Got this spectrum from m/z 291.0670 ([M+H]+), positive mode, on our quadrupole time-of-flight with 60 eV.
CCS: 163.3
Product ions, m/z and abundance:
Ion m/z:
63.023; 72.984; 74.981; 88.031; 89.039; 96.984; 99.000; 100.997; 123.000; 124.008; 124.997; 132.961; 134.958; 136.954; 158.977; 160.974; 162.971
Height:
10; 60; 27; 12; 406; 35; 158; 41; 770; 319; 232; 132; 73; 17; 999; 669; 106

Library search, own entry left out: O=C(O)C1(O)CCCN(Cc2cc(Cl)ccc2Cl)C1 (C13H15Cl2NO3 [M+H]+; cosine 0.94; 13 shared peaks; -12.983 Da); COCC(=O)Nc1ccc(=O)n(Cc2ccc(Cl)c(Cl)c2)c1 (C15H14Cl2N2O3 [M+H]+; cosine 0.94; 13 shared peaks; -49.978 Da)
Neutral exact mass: 290.0589
Best-fit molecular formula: C12H16Cl2N2O2
Which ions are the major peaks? 158.977 C7H5Cl2+, 124.008 C7H5Cl+, 123.000 C7H4Cl+, 89.039 C7H5+
Suggested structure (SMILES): COCCN(CC(N)=O)Cc1ccc(Cl)c(Cl)c1
